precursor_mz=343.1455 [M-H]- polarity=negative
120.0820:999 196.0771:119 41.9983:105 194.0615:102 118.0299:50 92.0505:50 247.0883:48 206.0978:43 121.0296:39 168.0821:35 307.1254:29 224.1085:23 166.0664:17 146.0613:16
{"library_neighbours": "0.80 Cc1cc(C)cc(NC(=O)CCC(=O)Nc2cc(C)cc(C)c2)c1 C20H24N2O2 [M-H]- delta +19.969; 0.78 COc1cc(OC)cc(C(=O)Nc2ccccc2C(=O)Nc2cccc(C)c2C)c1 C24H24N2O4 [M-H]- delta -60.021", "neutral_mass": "344.1525", "candidate_formulas": "C22H20N2O2 (+0.9 ppm), C14H21F5N2O2 (+1.3 ppm), C17H23F3N2S (-1.8 ppm), C12H18F2N8O2 (+2.0 ppm), C12H26FN2O6P (+4.4 ppm); 32 CHNOPSFCl formulas within 5 ppm", "formula": "C22H20N2O2", "diagnostic_ions": "41.9983 = cyanate", "smiles": "Cc1cccc(C)c1NC(=O)c1ccccc1NC(=O)c1ccccc1", "instrument": "Orbitrap ID-X", "collision_energy": "NCE 60"}
